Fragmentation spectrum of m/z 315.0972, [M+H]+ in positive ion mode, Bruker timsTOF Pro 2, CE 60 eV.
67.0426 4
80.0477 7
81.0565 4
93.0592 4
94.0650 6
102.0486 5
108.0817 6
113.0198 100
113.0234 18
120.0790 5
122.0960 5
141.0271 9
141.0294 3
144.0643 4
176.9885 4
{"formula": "C14H16F2N2O2S", "fragments": "122.0960 C8H12N+, 120.0790 C8H10N+, 113.0198 C6H3F2+, 94.0650 C6H8N+, 80.0477 C5H6N+", "smiles": "CC(C1CC1)N(CCC#N)S(=O)(=O)c1cccc(F)c1F", "name": "N-(2-cyanoethyl)-N-(1-cyclopropylethyl)-2,3-difluorobenzene-1-sulfonamide"}
